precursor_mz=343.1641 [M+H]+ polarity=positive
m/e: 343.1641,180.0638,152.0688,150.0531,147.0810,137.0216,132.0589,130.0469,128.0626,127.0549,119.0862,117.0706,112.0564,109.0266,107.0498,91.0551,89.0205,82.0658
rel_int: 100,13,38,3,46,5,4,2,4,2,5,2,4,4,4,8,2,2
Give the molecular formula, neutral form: C17H21F3N2O2
Precursor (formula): C17H22F3N2O2+
Major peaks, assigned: 180.0638 C7H9F3NO+; 152.0688 C6H9F3N+; 147.0810 C10H11O+; 137.0216 C5H4F3O+; 128.0626 C10H8+; 109.0266 C4H4F3+
What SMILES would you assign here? CN1CC(C(=O)NCCc2ccc3c(c2)CCO3)C(C(F)(F)F)C1
Instrument: Bruker timsTOF Pro 2
Collision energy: stepped 20/40/60 eV
Collision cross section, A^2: 170.9
